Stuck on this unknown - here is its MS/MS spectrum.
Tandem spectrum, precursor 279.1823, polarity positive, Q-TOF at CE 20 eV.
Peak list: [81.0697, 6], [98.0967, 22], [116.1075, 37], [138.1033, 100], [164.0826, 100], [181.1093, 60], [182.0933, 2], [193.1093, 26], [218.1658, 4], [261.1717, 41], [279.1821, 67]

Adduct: [M+H]+
Formula: C14H22N4O2
Smiles: Cn1nc(NC(=O)NCC2CCCC2O)cc1C1CC1
